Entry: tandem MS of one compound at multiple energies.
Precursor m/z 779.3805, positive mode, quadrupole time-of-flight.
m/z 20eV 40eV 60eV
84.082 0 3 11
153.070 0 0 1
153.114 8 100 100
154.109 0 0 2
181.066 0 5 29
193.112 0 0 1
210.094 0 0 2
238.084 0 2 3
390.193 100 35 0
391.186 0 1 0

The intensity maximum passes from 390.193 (C22H24N5O2+) at low energy to 153.114 (C7H13N4+) at high energy.
{"adduct": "[2M+H]+", "fragments": "390.193 C22H24N5O2+; 181.066 C13H9O+; 153.114 C7H13N4+; 84.082 C5H10N+", "formula": "C22H23N5O2", "smiles": "O=C(NCC(=O)N1CCCCC1c1nc[nH]n1)c1ccc(-c2ccccc2)cc1"}
